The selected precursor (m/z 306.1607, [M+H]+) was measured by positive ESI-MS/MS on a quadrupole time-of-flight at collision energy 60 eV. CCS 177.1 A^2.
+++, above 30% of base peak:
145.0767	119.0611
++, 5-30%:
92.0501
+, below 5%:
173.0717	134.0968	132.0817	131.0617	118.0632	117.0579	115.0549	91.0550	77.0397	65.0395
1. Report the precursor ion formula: C19H20N3O+
2. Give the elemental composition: C19H19N3O
3. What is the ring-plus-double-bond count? 12
4. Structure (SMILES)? Cc1cccn2cc(CC(=O)N3CCc4ccc(C)cc43)nc12
